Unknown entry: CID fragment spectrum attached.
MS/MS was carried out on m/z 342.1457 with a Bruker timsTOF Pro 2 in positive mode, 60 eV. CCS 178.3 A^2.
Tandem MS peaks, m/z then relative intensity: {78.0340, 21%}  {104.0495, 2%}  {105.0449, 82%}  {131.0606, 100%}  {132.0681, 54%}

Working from [M+H]+: M = 342.1457 - 1.0073 = 341.1384 Da.
Taking C18H19N3O4 from the 55 candidates at 10 ppm (+2.5 ppm error, RDBE 11).
Breaking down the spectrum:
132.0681 C8H8N2+, loss of C10H12NO4
131.0606 C8H7N2+, loss of C10H13NO4
Hence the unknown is COCC(=O)Nc1ccc(OC)c(OCc2cn3ccccc3n2)c1, corresponding to C18H19N3O4.
